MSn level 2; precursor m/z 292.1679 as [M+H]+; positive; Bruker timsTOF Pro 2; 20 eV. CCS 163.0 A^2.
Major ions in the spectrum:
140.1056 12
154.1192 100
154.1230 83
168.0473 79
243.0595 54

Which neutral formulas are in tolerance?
C13H18FN7 (-0.5 ppm), C15H21N3O3 (+8.0 ppm), C17H22FNO2 (-9.7 ppm); 15 CHNOPSFCl formulas within 10 ppm
Which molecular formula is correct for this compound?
C15H21N3O3
What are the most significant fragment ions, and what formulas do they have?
154.1230 C9H16NO+, 140.1056 C8H14NO+
What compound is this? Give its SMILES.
CCCC(=O)N1CCCCC1C(=O)Nc1ncccc1O
